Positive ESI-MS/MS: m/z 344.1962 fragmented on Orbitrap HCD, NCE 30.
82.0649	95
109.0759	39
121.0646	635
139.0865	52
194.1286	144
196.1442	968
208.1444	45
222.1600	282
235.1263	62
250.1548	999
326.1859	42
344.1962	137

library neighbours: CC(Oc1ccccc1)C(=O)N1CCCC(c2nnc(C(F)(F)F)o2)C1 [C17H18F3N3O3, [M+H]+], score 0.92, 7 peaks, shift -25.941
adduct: [M+H]+
neutral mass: 343.1896
formula: C19H25N3O3
fragments: 250.1548 C13H20N3O2+, 222.1600 C12H20N3O+, 208.1444 C11H18N3O+, 196.1442 C10H18N3O+, 194.1286 C10H16N3O+, 139.0865 C7H11N2O+, 121.0646 C8H9O+, 82.0649 C5H8N+
smiles: CC(Oc1ccccc1)C(=O)N1CCC(c2nnc(C(C)C)o2)CC1
